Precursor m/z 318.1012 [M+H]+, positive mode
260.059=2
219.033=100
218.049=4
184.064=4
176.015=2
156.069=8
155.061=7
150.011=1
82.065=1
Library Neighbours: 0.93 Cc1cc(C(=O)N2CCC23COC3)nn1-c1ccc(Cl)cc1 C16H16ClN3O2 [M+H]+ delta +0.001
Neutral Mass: 317.0931
Formula: C16H16ClN3O2
Fragments: 219.033 C11H8ClN2O+, 156.069 C10H8N2+, 155.061 C10H7N2+
Groups: amide, benzene ring, pyrazole, aryl chloride
Smiles: Cc1cc(C(=O)N2CCC23COC3)nn1-c1cccc(Cl)c1
Name: 1-[1-(3-chlorophenyl)-5-methyl-1H-pyrazole-3-carbonyl]-6-oxa-1-azaspiro[3.3]heptane
Instrument: Bruker timsTOF Pro 2
Collision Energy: 40 eV
Ccs: 253.7
